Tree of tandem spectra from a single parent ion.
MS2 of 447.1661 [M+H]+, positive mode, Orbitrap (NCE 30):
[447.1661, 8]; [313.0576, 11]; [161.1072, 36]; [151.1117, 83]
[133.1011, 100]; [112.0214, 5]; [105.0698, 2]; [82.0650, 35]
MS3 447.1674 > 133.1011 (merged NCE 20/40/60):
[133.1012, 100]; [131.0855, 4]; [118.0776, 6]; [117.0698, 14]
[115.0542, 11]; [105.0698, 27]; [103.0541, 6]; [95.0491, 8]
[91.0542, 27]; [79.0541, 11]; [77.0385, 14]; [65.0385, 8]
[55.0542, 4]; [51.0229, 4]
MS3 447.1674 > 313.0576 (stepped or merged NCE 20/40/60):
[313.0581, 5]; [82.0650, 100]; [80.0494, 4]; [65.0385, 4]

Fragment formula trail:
C19H26F3N4O3S+ -(C9H13F3N4O3S)-> C10H13+
C19H26F3N4O3S+ -(C10H14)-> C9H12F3N4O3S+
Q: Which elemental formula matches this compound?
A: C19H25F3N4O3S
Q: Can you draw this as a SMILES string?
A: N1(S(=O)(=O)c2c(C)c(C)cc(C)c2C)CCC(n2nc(C(F)(F)F)n(C)c2=O)CC1
